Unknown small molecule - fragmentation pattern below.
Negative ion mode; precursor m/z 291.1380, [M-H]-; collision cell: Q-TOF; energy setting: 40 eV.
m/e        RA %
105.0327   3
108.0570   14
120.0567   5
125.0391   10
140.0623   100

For [M-H]- the neutral molecule weighs 291.1380 + 1.0073 = 292.1453.
10 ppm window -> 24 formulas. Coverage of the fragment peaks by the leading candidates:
C15H21ClN4 -0.7 ppm, 100%
C13H17FN6O +1.7 ppm, 100%
C20H20O2 -3.6 ppm, 100%
C16H16N6 +5.6 ppm, 100%
C13H20N6S -6.0 ppm, 100%
Spectrum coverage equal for C13H17FN6O and C20H20O2. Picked C13H17FN6O, +1.7 ppm, RDBE 8.
MS2 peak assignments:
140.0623 C6H7FN3-, loss of C7H9N3O
120.0567 C6H6N3-, loss of C7H10FN3O
108.0570 C5H6N3-, loss of C8H10FN3O
Substructure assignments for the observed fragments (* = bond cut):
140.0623 *Nc1ncnc(CC)c1F
120.0567 *Nc1ncnc(CC)c1*
Conclusion: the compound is CCc1ncnc(NCC2CCOC2c2ncn[nH]2)c1F, formula C13H17FN6O.
